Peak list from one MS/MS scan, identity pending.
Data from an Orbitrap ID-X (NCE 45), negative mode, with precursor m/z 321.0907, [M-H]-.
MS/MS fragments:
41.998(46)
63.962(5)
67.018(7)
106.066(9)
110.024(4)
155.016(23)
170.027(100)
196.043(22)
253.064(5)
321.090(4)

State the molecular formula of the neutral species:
C15H18N2O4S
Structure, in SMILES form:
Cc1ccc(S(=O)(=O)NCCCNC(=O)c2ccco2)cc1
